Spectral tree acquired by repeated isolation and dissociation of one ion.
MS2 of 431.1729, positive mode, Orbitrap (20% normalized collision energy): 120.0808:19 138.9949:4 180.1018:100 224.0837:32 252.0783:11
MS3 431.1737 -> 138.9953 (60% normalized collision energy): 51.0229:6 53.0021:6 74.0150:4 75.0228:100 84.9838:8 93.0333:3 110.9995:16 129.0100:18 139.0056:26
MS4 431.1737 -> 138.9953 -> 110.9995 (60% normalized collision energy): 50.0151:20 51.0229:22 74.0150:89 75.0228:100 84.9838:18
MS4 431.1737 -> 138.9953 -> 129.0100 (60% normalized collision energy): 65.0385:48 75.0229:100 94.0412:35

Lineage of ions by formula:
C23H28ClN2O4+ -(C16H24N2O3)-> C7H4ClO+ -(CO)-> C6H4Cl+
Adduct	[M+H]+
Formula	C23H27ClN2O4
Smiles	COC(=O)C(Cc1ccccc1)NC(=O)C(CC(C)C)NC(=O)c1ccc(Cl)cc1
